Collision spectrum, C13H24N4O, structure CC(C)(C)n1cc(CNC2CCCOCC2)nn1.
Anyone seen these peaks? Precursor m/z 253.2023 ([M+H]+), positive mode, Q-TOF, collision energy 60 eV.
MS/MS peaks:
Tall (30-100%): 77.039 / 79.055 / 81.071 / 94.066 | Medium (5-30%): 80.050 / 82.041 / 84.082 / 107.073
Ion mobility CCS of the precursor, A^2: 166.0
